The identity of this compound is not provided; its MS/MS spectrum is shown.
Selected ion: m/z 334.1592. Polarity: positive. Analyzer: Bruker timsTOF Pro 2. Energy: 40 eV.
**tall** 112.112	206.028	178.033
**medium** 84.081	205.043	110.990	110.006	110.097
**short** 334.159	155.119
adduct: [M+H]+
formula: C17H23N3O2S
smiles: CCN1CCC(NC(=O)Cc2nc(-c3ccsc3)oc2C)CC1
